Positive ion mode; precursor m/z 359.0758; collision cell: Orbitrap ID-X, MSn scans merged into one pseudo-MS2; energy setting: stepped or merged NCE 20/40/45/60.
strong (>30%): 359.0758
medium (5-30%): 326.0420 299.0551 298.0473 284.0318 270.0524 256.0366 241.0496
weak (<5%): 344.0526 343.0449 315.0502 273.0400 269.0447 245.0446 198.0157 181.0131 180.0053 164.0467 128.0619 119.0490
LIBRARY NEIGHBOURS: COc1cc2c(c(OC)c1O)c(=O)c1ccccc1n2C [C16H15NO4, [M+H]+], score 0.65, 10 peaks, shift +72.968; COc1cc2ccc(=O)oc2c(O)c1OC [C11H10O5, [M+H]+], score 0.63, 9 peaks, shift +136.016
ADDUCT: [M+H]+
CANDIDATE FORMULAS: C18H14O8 (-1.0 ppm), C9H16F2N6O3S2 (-2.3 ppm), C11H19FN2O6S2 (+4.7 ppm); 72 CHNOPSFCl formulas within 5 ppm
FORMULA: C18H14O8
CLASS: Phenylpropanoids and polyketides / Isoflavonoids
NP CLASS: Shikimates and Phenylpropanoids; Isoflavonoids; Isoflavones
SMILES: COc1cc(-c2coc3cc4c(c(O)c3c2=O)OCO4)cc(O)c1OC
NAME: Dichotomitin
MAIN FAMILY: Iridaceae
